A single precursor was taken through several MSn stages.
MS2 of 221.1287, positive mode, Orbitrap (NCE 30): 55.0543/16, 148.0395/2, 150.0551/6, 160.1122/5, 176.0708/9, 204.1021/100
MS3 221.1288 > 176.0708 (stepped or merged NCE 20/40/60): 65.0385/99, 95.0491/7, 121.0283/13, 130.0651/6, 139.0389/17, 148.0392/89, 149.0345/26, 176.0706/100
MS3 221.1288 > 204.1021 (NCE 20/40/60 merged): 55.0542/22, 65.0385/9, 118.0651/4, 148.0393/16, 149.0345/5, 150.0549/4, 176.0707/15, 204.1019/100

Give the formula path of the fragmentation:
C12H17N2O2+ -(C2H7N)-> C10H10NO2+
C12H17N2O2+ -(H3N)-> C12H14NO2+
Q: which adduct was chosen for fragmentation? [M+H]+. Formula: C12H16N2O2. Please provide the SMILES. NC1CCN(c2ccc(C(=O)O)cc2)CC1.
